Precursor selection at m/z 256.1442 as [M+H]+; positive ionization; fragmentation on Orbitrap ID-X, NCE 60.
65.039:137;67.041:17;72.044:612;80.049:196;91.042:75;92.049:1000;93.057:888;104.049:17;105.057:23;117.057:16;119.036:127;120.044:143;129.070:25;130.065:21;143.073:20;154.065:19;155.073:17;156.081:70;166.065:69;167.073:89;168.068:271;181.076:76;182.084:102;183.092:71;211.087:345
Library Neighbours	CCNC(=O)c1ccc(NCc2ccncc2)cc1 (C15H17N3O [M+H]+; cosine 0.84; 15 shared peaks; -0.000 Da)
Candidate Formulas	C15H17N3O (-0.9 ppm), C7H21N5O3S (+1.6 ppm), C10H17F4N3 (+4.2 ppm); 4 CHNOPSFCl formulas within 5 ppm
Formula	C15H17N3O
Fragments	93.057 C6H7N+; 92.049 C6H6N+; 72.044 C3H6NO+
Groups	amide, aniline nitrogen, benzene ring, pyridine
Smiles	CN(C)C(=O)c1ccc(NCc2ccncc2)cc1
